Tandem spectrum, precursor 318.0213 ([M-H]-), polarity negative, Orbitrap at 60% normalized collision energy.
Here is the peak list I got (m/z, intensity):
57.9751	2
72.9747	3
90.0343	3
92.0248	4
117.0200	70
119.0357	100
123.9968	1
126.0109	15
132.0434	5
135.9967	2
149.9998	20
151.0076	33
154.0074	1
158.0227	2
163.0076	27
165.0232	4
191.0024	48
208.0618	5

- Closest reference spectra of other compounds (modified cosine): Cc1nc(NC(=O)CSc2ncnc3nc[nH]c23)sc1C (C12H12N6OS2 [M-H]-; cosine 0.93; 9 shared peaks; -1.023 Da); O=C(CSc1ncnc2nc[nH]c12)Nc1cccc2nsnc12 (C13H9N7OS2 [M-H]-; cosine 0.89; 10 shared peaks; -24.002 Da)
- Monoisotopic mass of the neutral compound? 319.0295
- Formula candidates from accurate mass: C9H8F2N5O4P (+1.2 ppm), C8H15FNO7PS (-1.6 ppm), C13H10ClN5OS (-2.8 ppm); 39 CHNOPSFCl formulas within 5 ppm
- Elemental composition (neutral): C13H10ClN5OS
- Assigned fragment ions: 149.9998 C5H2N4S-, 119.0357 C5H3N4-, 117.0200 C5HN4-
- What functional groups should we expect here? amide; thioether; benzene ring; imidazole; pyrimidine; aryl chloride
- Elucidated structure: O=C(CSc1ncnc2nc[nH]c12)Nc1ccccc1Cl
